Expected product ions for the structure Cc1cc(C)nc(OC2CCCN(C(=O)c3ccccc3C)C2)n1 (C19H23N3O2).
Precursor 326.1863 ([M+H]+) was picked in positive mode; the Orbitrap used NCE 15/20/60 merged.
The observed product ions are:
326.185:7[C19H24N3O2+] 202.123:96[C13H16NO+] 125.071:3[C6H9N2O+] 119.049:100[C8H7O+] 109.065:5 91.054:10[C7H7+]
